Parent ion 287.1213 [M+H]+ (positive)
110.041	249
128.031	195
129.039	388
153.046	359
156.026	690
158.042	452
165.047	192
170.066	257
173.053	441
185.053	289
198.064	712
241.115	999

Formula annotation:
C13H16F2N2O3
Inferred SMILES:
CC(C)(C)C(NC(=O)c1ccc(C(F)F)nc1)C(=O)O
Compound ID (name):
2-{[6-(difluoromethyl)pyridin-3-yl]formamido}-3,3-dimethylbutanoic acid
MS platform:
Bruker timsTOF Pro 2
CE:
40 eV
